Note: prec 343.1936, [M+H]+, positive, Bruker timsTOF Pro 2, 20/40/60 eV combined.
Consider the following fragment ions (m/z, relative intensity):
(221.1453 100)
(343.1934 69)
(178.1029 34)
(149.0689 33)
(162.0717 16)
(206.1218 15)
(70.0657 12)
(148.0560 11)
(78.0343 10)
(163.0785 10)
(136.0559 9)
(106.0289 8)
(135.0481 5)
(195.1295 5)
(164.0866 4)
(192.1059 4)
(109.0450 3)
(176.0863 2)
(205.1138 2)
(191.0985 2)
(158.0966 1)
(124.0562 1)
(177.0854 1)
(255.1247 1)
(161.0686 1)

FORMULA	C19H23FN4O
GROUPS	amide; tertiary amine; aniline nitrogen; benzene ring; pyridine; piperazine; aryl fluoride
SMILES	CC(NC(=O)c1ccccn1)c1cc(F)ccc1N1CCN(C)CC1
